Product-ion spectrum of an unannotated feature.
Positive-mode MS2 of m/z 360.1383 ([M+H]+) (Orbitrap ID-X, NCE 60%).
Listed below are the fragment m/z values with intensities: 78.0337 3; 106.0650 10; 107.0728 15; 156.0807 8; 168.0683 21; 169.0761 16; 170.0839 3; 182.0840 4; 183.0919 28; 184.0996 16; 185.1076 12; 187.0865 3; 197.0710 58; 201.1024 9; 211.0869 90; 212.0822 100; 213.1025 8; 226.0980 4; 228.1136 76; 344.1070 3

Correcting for [M+H]+, the parent compound comes out at 360.1383 - 1.0073 = 359.1310 Da.
Of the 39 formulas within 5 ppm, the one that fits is C18H21N3O3S (+1.8 ppm, RDBE 10).
So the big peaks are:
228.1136 C13H14N3O+, loss of C5H8O2S
212.0822 C12H10N3O+, loss of C6H12O2S
211.0869 C13H11N2O+, loss of C5H11NO2S
197.0710 C12H9N2O+, loss of C6H13NO2S
183.0919 C12H11N2+, loss of C6H11NO3S
Assign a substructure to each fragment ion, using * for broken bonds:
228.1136 *NC(=O)c1ccc(N(C)c2ccccc2)nc1
212.0822 *NC(=O)c1ccc(N(*)c2ccccc2)nc1
211.0869 *C(=O)c1ccc(N(C)c2ccccc2)nc1
197.0710 *C(=O)c1ccc(N(*)c2ccccc2)nc1
Result: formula C18H21N3O3S, SMILES CN(c1ccccc1)c1ccc(C(=O)NC2CCS(=O)(=O)CC2)cn1
